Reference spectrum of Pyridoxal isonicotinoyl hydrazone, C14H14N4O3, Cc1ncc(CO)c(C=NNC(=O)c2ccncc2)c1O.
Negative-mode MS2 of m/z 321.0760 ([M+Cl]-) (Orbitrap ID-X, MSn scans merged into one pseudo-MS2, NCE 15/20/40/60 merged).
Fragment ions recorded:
41.9983 (441), 118.9662 (91), 121.0408 (573), 136.0517 (407), 146.9611 (199), 163.0513 (250), 285.0985 (999)
